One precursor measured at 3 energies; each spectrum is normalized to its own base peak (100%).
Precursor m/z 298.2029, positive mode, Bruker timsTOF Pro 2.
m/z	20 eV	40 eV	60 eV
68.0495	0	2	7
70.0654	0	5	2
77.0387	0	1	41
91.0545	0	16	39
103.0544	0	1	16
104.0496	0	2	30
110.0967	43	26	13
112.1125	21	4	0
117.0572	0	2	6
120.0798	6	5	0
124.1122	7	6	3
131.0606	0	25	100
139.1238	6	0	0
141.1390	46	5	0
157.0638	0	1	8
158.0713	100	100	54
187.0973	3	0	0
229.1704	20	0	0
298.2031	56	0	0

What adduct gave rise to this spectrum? [M+H]+. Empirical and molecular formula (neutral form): C17H23N5. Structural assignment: c1ccc(C(NCC2CCN(C3CC3)C2)c2nnc[nH]2)cc1.
